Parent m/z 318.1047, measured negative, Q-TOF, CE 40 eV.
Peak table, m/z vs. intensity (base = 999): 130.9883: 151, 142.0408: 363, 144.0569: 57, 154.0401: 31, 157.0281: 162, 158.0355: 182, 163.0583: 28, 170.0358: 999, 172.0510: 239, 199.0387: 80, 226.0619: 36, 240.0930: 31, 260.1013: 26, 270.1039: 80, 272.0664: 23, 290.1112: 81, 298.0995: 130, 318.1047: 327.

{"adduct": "[M-H]-", "formula": "C16H15F2N3O2", "smiles": "N#Cc1ccc2c(c1)N(C(=O)C1CCC(F)(F)CC1)CC(=O)N2"}
